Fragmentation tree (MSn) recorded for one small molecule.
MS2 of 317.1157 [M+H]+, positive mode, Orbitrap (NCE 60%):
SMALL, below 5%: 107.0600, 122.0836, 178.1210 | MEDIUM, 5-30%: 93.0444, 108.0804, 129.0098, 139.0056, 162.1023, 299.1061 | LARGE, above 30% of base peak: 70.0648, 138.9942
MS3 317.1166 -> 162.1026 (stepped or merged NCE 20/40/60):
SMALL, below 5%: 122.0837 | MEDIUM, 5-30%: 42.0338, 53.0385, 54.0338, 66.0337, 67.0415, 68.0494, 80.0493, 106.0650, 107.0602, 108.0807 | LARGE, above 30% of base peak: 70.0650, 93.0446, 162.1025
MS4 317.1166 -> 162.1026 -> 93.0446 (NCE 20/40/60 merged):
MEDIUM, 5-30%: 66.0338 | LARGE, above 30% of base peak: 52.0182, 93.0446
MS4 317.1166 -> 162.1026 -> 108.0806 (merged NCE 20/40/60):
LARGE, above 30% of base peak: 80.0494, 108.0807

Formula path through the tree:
C16H18ClN4O+ -(C7H6ClNO)-> C9H12N3+ -(C4H7N)-> C5H5N2+
C16H18ClN4O+ -(C7H6ClNO)-> C9H12N3+ -(C2H2N2)-> C7H10N+
FORMULA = C16H17ClN4O
SMILES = O=C(NCc1nccc(N2CCCC2)n1)c1cccc(Cl)c1
